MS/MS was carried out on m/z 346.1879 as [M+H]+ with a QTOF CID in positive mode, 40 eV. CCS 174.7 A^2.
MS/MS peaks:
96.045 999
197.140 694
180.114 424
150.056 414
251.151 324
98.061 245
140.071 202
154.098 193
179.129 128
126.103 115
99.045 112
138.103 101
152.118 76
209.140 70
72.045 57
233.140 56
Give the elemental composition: C17H23N5O3. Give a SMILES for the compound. CC(C)c1n[nH]c(C2CN(C(=O)CCn3ccccc3=O)CCO2)n1.
